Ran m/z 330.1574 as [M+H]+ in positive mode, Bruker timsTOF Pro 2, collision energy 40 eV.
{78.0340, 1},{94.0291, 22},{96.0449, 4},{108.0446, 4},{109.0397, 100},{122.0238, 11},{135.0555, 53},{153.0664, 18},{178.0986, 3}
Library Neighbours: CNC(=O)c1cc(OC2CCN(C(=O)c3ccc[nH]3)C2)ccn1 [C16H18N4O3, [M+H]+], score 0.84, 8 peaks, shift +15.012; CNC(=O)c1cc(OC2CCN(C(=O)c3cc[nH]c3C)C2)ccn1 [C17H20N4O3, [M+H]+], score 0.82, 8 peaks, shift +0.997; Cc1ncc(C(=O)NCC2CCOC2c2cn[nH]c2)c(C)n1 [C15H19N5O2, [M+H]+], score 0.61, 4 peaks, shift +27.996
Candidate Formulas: C10H21F2N5O5 (-2.9 ppm), C8H24ClN9OS (-3.6 ppm), C16H19N5O3 (+4.1 ppm); 40 CHNOPSFCl formulas within 10 ppm
Formula: C16H19N5O3
Fragments: 135.0555 C7H7N2O+; 109.0397 C5H5N2O+; 94.0291 C5H4NO+
Groups: amide, pyridine, pyrrolidine, pyrazole
Smiles: CNC(=O)c1cc(OC2CCN(C(=O)c3ccnn3C)C2)ccn1
Name: N-methyl-4-{[1-(1-methyl-1H-pyrazole-5-carbonyl)pyrrolidin-3-yl]oxy}pyridine-2-carboxamide
